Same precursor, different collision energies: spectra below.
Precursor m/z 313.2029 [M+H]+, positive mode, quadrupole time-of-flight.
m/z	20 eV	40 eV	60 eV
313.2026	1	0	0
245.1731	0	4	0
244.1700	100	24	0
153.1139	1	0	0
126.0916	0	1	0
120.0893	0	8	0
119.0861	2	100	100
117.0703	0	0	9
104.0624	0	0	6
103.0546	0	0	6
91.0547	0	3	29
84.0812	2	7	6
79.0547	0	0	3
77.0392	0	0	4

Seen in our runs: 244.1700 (C16H22NO+) tops the low-energy scan, 119.0861 (C9H11+) tops the high-energy scan.
FRAGMENTS	244.1700 C16H22NO+, 119.0861 C9H11+, 91.0547 C7H7+
FORMULA	C18H24N4O
SMILES	c1cc(C)cc(C)c1CCC(=O)N1CCCC1Cn1ccnn1
